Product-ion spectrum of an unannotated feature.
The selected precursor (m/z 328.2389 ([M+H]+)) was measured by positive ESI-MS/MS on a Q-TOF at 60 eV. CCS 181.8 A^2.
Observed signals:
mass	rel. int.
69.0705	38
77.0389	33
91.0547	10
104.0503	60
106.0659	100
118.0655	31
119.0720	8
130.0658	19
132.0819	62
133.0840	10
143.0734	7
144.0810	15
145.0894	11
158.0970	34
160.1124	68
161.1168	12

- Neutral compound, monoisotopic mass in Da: 327.2311
- What's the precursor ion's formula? C20H30N3O+
- Loss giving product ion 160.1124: C9H16N2O
- Are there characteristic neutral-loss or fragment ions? 77.0389 = phenyl
- Top-ranked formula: C20H29N3O
- How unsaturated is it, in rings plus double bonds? 8
- Substructure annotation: aniline nitrogen, urea, benzene ring, piperidine
- Proposed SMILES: CC(C1CC1)N(C(=O)NC1CCN(c2ccccc2)CC1)C1CC1
